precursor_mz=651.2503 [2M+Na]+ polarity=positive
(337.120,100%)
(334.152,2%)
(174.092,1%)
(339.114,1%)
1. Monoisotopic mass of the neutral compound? 314.1300
2. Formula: C14H22N2O4S
3. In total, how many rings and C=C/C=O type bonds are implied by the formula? 5
4. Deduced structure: o1c(C)ccc1C1CCCN1S(=O)(=O)NC1CCOCC1
5. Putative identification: 2-(5-methylfuran-2-yl)-N-(oxan-4-yl)pyrrolidine-1-sulfonamide
6. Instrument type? Bruker timsTOF Pro 2
7. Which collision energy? 40 eV
8. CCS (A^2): 247.7
